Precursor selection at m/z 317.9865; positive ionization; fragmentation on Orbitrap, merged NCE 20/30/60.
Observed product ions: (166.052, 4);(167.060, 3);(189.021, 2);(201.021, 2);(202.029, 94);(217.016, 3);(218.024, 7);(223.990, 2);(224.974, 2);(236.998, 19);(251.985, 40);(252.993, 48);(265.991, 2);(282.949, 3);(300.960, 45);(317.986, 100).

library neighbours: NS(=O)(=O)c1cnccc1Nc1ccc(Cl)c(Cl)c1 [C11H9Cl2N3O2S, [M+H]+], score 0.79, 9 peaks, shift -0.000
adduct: [M+H]+
formula: C11H9Cl2N3O2S
precursor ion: C11H10Cl2N3O2S+
smiles: NS(=O)(=O)c1cccnc1Nc1cccc(Cl)c1Cl
name: 2-(2,3-dichloroanilino)-3-pyridinesulfonamide
